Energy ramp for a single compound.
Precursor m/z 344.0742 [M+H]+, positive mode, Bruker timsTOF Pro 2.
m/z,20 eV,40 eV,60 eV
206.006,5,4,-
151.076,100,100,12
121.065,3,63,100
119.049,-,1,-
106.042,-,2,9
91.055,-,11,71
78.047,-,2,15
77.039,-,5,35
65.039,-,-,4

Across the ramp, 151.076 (C9H11O2+) is the base peak at the low end and 121.065 (C8H9O+) at the high end.
1. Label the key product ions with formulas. 151.076 C9H11O2+, 121.065 C8H9O+, 91.055 C7H7+, 78.047 C6H6+, 77.039 C6H5+
2. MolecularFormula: C13H17N3O4S2
3. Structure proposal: COc1ccc(CN(C)c2ncc(S(N)(=O)=O)s2)c(OC)c1
